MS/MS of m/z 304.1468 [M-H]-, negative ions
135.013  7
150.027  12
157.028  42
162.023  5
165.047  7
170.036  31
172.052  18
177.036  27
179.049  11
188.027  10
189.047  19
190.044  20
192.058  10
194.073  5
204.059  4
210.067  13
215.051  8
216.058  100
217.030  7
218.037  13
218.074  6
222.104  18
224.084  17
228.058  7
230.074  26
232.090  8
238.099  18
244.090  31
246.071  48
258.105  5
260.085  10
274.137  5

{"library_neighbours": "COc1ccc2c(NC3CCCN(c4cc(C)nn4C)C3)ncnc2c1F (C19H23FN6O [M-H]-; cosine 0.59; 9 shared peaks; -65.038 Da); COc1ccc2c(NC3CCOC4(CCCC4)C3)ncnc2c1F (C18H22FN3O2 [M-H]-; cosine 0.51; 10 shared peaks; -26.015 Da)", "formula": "C16H20FN3O2", "smiles": "CCCC1(Nc2ncnc3c(F)c(OC)ccc23)CCOC1", "instrument": "Bruker timsTOF Pro 2", "collision_energy": "40 eV", "ccs": "172.8"}
